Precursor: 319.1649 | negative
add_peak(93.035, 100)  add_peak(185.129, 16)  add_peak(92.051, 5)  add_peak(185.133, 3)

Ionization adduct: [M-H]-. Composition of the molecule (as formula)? C17H24N2O4. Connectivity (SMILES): CN(CC(=O)O)C1CCCN(C(=O)COc2ccccc2)CC1. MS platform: Bruker timsTOF Pro 2. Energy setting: 40 eV. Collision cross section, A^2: 177.1.
